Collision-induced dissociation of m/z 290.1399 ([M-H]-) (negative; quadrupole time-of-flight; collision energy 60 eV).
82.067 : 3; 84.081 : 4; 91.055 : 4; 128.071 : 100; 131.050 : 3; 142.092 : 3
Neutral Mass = 291.1471
Formula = C16H21NO4
Groups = carboxylic acid; amide; benzene ring; piperidine
Smiles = O=C(O)C1CCCCN1C(=O)COCCc1ccccc1
